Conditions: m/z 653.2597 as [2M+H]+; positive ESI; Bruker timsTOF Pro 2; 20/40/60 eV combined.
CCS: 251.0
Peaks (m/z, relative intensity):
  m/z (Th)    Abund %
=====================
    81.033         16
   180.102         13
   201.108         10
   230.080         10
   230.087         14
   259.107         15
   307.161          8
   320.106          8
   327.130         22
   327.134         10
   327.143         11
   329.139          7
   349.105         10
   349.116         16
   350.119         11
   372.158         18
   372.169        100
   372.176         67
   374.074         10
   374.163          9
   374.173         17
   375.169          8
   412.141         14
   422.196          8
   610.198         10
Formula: C18H18N2O4
Name: 4-(3,4-dihydro-2H-1,4-benzoxazine-4-carbonyl)-1-[(furan-2-yl)methyl]pyrrolidin-2-one
Smiles: c1cccc2c1OCCN2C(=O)C1CC(=O)N(Cc2ccco2)C1
